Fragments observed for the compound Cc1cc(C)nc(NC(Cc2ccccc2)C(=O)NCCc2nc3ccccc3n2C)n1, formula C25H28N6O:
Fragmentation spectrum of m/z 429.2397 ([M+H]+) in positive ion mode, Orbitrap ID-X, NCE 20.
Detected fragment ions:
> 30 %:
254.1287 [C15H16N3O+] 226.1339 [C14H16N3+] 176.1183 [C10H14N3+]
5–30 %:
429.2398 [C25H29N6O+] 159.0917 [C10H11N2+]
